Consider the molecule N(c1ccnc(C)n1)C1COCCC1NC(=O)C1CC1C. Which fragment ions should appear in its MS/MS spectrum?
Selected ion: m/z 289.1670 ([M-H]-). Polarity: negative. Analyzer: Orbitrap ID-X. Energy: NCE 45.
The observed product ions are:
STRONG (30-100%): 98.0608 [C5H8NO-] / 108.0564 [C5H6N3-] / 207.1250 [C10H15N4O-]
MEDIUM (5-30%): 41.9981 [CNO-] / 81.0342 [C5H5O-] / 97.0655 [C6H9O-] / 124.0765 [C7H10NO-] / 134.0721 [C7H8N3-] / 138.0922 [C8H12NO-] / 160.0877 [C9H10N3-] / 289.1677 [C15H21N4O2-]
WEAK (0-5%): 67.0297 / 107.0611 [C6H7N2-] / 132.0564 [C7H6N3-] / 148.0878 [C8H10N3-] / 150.0669 [C7H8N3O-]
